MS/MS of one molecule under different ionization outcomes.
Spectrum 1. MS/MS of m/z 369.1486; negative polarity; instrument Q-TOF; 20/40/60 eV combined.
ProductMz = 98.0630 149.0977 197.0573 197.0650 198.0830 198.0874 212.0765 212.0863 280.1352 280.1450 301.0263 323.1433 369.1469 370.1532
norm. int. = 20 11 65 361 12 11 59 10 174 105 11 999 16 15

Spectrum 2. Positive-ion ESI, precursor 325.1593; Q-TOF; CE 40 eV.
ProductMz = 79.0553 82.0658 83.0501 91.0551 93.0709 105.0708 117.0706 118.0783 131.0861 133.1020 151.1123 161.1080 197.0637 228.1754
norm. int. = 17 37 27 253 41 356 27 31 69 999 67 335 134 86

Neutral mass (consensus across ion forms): 324.1504 from 369.1486 as [M+HCOO]-, 324.1520 from 325.1593 as [M+H]+
Q: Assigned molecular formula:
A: C16H24N2O3S
Q: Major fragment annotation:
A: from the [M+H]+ precursor, 197.0637 C10H13O2S+, 133.1020 C10H13+, 131.0861 C10H11+, 118.0783 C9H10+, 82.0658 C5H8N+
Q: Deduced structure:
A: CC1CN(S(=O)(=O)c2ccc(C(C)(C)C)cc2)CC1C(N)=O
